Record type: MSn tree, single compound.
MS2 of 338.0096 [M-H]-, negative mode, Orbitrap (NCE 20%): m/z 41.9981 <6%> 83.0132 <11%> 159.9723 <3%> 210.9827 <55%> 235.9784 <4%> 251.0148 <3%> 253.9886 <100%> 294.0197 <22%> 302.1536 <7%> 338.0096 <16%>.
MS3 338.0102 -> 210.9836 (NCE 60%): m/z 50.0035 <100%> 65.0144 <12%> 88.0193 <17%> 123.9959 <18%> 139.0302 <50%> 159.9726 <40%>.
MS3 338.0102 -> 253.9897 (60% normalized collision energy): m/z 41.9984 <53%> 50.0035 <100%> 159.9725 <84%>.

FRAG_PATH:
C14H10Cl2N3O3- -(C5H5NO3)-> C9H5Cl2N2-
C14H10Cl2N3O3- -(C4H4O2)-> C10H6Cl2N3O-
1. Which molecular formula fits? C14H11Cl2N3O3
2. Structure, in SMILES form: O=C1CC(NC(=O)c2cn(-c3ccc(Cl)c(Cl)c3)cn2)CO1
